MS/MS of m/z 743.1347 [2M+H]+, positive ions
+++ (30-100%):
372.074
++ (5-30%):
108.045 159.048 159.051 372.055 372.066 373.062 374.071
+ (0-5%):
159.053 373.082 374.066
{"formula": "C16H15F2NO5S", "smiles": "O=C(O)CCc1ccc(S(=O)(=O)Nc2ccc(OC(F)F)cc2)cc1", "instrument": "Bruker timsTOF Pro 2", "collision_energy": "20 eV", "ccs": "247.8"}
